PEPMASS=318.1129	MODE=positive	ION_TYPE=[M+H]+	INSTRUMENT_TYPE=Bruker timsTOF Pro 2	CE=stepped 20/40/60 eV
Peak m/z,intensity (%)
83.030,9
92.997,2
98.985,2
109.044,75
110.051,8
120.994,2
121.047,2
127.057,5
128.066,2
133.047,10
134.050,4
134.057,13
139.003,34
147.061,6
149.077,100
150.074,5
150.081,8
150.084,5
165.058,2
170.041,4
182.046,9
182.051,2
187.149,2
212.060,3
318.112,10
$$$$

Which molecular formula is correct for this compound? C17H16FNO4
Molecular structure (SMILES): CN(C(=O)c1cc(C(=O)O)co1)C(c1ccc(F)cc1)C1CC1
